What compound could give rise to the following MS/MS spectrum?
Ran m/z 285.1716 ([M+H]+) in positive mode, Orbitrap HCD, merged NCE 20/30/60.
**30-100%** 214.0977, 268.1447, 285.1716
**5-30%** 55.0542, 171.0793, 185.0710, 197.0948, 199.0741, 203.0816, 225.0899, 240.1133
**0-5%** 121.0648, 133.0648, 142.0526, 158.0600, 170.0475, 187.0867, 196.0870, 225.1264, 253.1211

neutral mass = 284.1637
neutral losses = H3N (ammonia) to 268.1447
formula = C16H20N4O
groups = methoxy, primary amine, aniline nitrogen, benzene ring, piperidine, pyrimidine
smiles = COc1ccc(-c2ccnc(N3CCC(N)CC3)n2)cc1
